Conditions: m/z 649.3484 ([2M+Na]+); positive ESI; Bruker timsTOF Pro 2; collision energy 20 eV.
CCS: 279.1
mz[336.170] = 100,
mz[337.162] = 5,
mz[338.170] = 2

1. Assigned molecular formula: C18H23N3O2
